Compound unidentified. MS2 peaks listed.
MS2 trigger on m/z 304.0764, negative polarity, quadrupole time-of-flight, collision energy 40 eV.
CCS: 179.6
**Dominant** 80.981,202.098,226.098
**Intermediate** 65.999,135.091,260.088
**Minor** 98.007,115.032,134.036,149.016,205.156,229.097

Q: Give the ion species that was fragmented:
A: [M-H]-
Q: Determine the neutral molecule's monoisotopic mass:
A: 305.0834
Q: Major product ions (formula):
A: 260.088 C13H14N3OS-, 115.032 C7H3N2-, 80.981 C4HS-
Q: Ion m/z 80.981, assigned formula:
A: C4HS-
Q: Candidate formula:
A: C14H15N3O3S
Q: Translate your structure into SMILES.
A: O=C(O)c1csc(NC(=O)c2ccn(C3CCCC3)n2)c1
